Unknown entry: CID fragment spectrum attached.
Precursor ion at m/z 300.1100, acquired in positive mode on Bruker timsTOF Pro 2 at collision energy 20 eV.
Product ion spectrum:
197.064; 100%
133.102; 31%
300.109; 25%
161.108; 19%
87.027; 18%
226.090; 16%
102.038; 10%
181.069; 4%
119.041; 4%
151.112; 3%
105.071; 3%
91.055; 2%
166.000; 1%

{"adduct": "[M+H]+", "formula": "C14H21NO2S2", "smiles": "CC(C)(C)c1ccc(S(=O)(=O)NCC2CSC2)cc1"}
